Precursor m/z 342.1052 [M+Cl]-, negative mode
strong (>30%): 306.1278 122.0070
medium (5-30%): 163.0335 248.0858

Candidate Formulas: C15H21N3O2S (+1.1 ppm), C12H22FN3O3S (-2.6 ppm), C13H23FNO4P (+3.0 ppm), C10H22ClN7S (+3.9 ppm), C14H26ClNO2S (-4.8 ppm); 16 CHNOPSFCl formulas within 5 ppm
Formula: C15H21N3O2S
Fragments: 306.1278 C15H20N3O2S-, 248.0858 C12H14N3OS-, 163.0335 C8H7N2S-
Smiles: Cc1nc(-c2c[nH]c(C(=O)NC(C)(C)C(C)(C)O)c2)cs1
Instrument: Orbitrap ID-X, MSn scans merged into one pseudo-MS2
Collision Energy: stepped or merged NCE 20/30/40/60
